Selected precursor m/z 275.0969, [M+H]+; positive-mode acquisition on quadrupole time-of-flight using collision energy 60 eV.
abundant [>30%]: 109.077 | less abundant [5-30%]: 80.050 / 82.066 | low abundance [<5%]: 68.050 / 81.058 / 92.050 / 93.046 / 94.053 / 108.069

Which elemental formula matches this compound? C13H14N4OS
Translate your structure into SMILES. Cc1cn(C)nc1Cn1cnc2c(C)csc2c1=O
